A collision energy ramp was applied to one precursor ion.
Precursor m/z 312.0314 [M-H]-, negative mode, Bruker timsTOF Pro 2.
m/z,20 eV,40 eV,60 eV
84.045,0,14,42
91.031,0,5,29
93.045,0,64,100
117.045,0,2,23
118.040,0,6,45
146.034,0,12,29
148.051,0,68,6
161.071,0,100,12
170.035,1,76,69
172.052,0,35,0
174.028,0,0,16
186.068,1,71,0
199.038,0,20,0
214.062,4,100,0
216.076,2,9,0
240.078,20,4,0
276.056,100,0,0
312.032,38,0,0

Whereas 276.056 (C13H11ClN3O2-) is the most intense fragment under gentle conditions, 93.045 (C5H5N2-) prevails under harsh ones.
Determine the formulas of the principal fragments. 276.056 C13H11ClN3O2-; 240.078 C13H10N3O2-; 199.038 C10H5N3O2-; 174.028 C8H4N3O2-; 170.035 C9H4N3O-; 161.071 C9H9N2O-; 148.051 C7H6N3O-; 146.034 C7H4N3O-. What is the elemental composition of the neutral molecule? C13H13Cl2N3O2. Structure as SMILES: c1cc(C(=O)NCC=C(Cl)Cl)cc(NC(=O)C2CC2)n1. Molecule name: 2-cyclopropaneamido-N-(3,3-dichloroprop-2-en-1-yl)pyridine-4-carboxamide.
